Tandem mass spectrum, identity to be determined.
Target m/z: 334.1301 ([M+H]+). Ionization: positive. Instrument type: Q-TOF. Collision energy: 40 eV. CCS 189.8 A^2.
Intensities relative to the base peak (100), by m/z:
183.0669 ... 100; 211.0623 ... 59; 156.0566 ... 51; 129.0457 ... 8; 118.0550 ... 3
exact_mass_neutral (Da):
333.1226
Identify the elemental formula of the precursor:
C18H16N5O2+
Peak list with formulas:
211.0623 C11H7N4O+; 183.0669 C10H7N4+; 156.0566 C9H6N3+
Peak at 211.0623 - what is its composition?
C11H7N4O+
Neutral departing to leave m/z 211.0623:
C7H9NO
Based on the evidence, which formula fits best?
C18H15N5O2
Unsaturation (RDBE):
14
Notes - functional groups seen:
amide; methoxy; aniline nitrogen; nitrile; benzene ring; pyrazole
What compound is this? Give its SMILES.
COc1ccccc1NC(=O)c1cccc(-n2ncc(C#N)c2N)c1
